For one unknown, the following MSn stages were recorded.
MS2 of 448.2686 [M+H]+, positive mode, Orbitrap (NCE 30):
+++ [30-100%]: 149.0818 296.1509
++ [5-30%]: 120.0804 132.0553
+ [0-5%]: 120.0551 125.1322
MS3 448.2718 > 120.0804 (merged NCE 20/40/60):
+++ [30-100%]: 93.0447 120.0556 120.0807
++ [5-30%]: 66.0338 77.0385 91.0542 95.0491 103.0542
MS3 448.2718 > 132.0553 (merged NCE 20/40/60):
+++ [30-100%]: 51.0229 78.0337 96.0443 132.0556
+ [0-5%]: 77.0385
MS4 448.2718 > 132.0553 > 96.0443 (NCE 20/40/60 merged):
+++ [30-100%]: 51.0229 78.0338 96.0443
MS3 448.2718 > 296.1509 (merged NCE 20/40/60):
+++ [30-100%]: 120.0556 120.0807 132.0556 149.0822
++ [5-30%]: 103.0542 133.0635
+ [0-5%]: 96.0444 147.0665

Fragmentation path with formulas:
C26H34N5O2+ -(C18H24N4O2)-> C8H10N+
C26H34N5O2+ -(C19H28N2O2)-> C7H6N3+
C26H34N5O2+ -(C10H16O)-> C16H18N5O+
Question: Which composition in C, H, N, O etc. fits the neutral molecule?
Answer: C26H33N5O2
Question: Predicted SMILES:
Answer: CC(C)C1CCC(C(=O)NC(Cc2ccccc2)C(=O)NCc2nnc3ccccn23)CC1
